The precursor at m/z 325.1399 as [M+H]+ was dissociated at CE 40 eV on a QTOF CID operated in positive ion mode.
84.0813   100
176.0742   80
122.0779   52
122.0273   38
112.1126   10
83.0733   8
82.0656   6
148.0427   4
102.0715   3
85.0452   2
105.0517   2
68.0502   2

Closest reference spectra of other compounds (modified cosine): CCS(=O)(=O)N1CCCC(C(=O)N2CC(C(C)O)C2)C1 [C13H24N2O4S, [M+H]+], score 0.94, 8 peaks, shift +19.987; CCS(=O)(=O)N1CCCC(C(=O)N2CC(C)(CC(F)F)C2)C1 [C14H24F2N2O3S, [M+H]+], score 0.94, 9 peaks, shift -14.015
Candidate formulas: C11H17ClN10 (0.0 ppm), C13H22F2N2O3S (+2.2 ppm), C16H16N6O2 (-2.6 ppm), C13H25FN2O2S2 (-4.7 ppm), C10H18F2N6O4 (-9.7 ppm); 49 CHNOPSFCl formulas within 10 ppm
What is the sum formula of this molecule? C13H22F2N2O3S
Assign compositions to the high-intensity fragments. 176.0742 C7H14NO2S+; 148.0427 C5H10NO2S+; 122.0779 C5H10F2N+; 122.0273 C3H8NO2S+; 112.1126 C7H14N+; 84.0813 C5H10N+; 83.0733 C5H9N+; 82.0656 C5H8N+
Structure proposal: CCS(=O)(=O)N1CCCC(C(=O)N2CC(CC(F)F)C2)C1
